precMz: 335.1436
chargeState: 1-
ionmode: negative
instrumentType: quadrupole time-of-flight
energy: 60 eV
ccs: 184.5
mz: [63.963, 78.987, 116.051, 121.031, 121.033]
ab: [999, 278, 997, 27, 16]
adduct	[M-H]-
neutral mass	336.1508
candidate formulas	C17H24N2O3S (+0.3 ppm), C25H20O (-1.6 ppm), C13H25F4O3P (+9.3 ppm); 50 CHNOPSFCl formulas within 10 ppm
formula	C17H24N2O3S
fragments	116.051 C8H6N-, 78.987 CH3O2S-, 63.963 O2S-
smiles	CC(C)(C)S(=O)(=O)CCNC(=O)CCn1ccc2ccccc21
